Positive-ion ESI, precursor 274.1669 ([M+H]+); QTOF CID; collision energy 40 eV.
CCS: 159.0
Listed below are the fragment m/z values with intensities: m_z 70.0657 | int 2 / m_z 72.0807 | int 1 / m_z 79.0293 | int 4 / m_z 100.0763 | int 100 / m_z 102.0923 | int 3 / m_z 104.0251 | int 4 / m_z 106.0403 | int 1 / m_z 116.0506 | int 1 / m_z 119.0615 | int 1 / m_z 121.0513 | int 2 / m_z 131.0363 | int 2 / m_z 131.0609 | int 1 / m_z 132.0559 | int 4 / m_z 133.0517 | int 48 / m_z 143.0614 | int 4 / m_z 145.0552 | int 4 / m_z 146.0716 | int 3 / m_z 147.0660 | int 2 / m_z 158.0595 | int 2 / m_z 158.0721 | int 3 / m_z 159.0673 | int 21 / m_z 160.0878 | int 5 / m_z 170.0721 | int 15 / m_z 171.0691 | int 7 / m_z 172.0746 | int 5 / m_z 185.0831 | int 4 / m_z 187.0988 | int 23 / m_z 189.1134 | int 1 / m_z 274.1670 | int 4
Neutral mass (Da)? 273.1590. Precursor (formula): C14H20N5O+. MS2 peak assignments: 187.0988 C10H11N4+, 133.0517 C6H5N4+, 100.0763 C5H10NO+. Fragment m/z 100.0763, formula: C5H10NO+. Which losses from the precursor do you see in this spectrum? C4H9NO (morpholine) to 187.0988. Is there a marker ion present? 100.0763 = methylene-morpholinium. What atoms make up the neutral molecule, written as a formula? C14H19N5O. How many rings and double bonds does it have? 8. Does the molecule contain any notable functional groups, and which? tertiary amine, aniline nitrogen, nitrile, morpholine, pyrrolidine. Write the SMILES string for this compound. N#Cc1nccnc1N1CCC(CN2CCOCC2)C1.
